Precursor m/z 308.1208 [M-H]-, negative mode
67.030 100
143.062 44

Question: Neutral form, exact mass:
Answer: 309.1277
Question: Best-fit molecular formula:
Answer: C18H16FN3O
Question: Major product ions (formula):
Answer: 67.030 C3H3N2-
Question: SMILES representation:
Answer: Cc1cc(CNC(=O)c2ccc(-n3ccnc3)cc2)ccc1F
Question: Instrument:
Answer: Bruker timsTOF Pro 2
Question: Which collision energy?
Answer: 60 eV
Question: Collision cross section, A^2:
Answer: 181.8
